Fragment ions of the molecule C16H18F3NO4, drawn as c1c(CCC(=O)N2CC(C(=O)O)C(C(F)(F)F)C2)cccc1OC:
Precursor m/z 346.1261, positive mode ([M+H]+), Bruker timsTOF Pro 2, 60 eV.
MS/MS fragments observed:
strong (>30%): 77.0395 91.0547 105.0702 121.0652 138.0531
medium (5-30%): 79.0550 98.0406 103.0548 106.0418 109.0265 120.0576 135.0809 137.0216 166.0481
CCS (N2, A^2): 174.4
